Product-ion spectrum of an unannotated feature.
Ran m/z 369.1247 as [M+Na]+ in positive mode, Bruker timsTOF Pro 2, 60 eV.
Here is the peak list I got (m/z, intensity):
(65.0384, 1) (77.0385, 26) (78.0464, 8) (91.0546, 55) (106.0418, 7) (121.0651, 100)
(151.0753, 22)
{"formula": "C18H22N2O3S", "smiles": "COc1ccc(CN(C(=O)CC2CCC2)c2nccs2)c(OC)c1"}
